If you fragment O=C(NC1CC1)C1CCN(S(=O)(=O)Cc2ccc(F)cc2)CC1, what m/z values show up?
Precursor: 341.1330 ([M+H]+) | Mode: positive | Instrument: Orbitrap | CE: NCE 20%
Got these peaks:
+++ (30-100%):
109.0446	197.0743	112.0214	277.1714	220.1133
++ (5-30%):
215.0850	97.0105	167.1179	58.0650	80.0492	257.1646
+ (0-5%):
112.0755	82.0648	203.0527
